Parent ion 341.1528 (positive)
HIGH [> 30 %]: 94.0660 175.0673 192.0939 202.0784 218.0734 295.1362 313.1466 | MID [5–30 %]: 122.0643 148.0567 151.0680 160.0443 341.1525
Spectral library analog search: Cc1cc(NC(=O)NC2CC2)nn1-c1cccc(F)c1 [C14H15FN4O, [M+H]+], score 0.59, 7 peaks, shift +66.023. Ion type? [M+H]+. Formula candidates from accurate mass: C11H25ClN6O2S (+2.1 ppm), C17H17FN6O (+2.2 ppm), C9H21FN8O3S (+4.1 ppm), C14H29O5PS (-5.3 ppm), C20H16N6 (+5.5 ppm); 59 CHNOPSFCl formulas within 10 ppm. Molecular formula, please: C17H17FN6O. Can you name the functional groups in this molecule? amide, benzene ring, pyrazole, aryl fluoride. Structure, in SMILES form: Cc1cc(F)ccc1-n1ccc(NC(=O)C2CCc3[nH]nnc3C2)n1. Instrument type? Bruker timsTOF Pro 2. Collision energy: stepped 20/40/60 eV. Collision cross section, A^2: 186.3.
